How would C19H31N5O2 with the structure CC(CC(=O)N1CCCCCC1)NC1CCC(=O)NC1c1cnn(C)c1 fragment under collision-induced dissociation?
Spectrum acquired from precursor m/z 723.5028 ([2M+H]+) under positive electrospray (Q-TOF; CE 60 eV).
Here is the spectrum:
(246.124 | 100) C13H16N3O2+,(221.141 | 25) C11H17N4O+,(204.114 | 42) C11H14N3O+,(185.166 | 39) C10H21N2O+,(178.099 | 23) C9H12N3O+,(168.139 | 22) C10H18NO+,(142.123 | 22) C8H16NO+,(95.061 | 7) C5H7N2+
